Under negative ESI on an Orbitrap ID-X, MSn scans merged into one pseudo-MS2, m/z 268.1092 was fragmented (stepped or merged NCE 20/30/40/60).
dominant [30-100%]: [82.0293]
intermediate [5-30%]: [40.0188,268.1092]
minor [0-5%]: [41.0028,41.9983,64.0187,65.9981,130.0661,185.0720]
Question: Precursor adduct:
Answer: [M-H]-
Question: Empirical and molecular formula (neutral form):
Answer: C15H15N3O2
Question: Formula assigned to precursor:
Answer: C15H14N3O2-
Question: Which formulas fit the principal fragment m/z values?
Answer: 82.0293 C4H4NO-, 41.0028 C2HO-, 40.0188 C2H2N-
Question: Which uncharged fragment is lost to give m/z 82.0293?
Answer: C11H10N2O
Question: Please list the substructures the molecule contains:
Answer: amide; benzene ring; indole
Question: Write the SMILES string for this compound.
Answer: Cc1ccc2[nH]c(C(=O)NCc3cc(C)on3)cc2c1
